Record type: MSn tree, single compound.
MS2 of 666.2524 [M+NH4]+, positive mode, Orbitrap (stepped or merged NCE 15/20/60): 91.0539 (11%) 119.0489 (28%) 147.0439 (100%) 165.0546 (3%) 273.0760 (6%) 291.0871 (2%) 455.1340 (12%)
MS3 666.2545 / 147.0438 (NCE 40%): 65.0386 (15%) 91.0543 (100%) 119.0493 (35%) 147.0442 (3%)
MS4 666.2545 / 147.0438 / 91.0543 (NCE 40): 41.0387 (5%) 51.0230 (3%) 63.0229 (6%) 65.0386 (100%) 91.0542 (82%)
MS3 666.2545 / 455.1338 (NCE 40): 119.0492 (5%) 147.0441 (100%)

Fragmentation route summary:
C35H40NO12+, minus C26H33NO10 gives C9H7O2+, minus C2O2 gives C7H7+
C35H40NO12+, minus C11H17NO3 gives C24H23O9+
Formula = C35H36O12
Smiles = CC1CC(OC2OC(COC(=O)C=Cc3ccc(O)cc3)C(OC(=O)C=Cc3ccc(O)cc3)C(O)C2O)Cc2cc(O)cc(O)c21
Name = feroxin B
